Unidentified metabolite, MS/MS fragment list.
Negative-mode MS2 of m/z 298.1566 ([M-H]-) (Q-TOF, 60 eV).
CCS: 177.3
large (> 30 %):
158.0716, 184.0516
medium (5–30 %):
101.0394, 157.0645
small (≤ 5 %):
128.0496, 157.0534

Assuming [M-H]-, what neutral mass results? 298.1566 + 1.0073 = 299.1639 Da.
Elemental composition C17H21N3O2 (+1.7 ppm, RDBE 9), picked from 23 formulas within 10 ppm.
Breaking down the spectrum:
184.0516 C10H6N3O-, loss of C7H14O
158.0716 C9H8N3-, loss of C8H12O2
128.0496 C9H6N-, loss of C8H14N2O2
These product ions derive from CCC1(C(=O)Nc2cc(-c3ccccc3)n[nH]2)CCOCC1, molecular formula C17H21N3O2.
